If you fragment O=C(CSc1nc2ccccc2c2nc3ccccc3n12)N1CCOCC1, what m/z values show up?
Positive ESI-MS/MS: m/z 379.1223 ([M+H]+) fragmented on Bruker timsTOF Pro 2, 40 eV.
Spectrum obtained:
over 30%: 100.076 / 220.088 / 264.060 / 292.054
5 to 30%: 86.060 / 132.048 / 144.048 / 160.043 / 233.095 / 236.082 / 251.051 / 265.068 / 379.123
up to 5%: 128.070 / 266.058
CCS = 188.8
